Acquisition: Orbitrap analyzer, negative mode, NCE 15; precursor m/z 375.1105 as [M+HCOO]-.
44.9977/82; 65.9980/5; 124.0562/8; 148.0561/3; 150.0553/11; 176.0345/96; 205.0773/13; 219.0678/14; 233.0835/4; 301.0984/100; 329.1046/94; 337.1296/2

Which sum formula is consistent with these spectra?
C16H15FN4O3
Unsaturation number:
11
Connectivity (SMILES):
Cc1c(F)cccc1NC(=O)c1cn(CC(O)c2ccco2)nn1
